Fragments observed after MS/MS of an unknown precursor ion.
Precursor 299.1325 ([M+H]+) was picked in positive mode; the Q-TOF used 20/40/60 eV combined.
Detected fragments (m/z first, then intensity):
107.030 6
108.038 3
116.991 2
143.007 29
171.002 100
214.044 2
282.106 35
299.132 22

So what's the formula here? C15H20ClFN2O
Predicted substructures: amide, primary amine, benzene ring, piperidine, aryl fluoride, aryl chloride
Output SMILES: Cc1cc(C(=O)N2CCCC(C(C)N)C2)c(Cl)cc1F
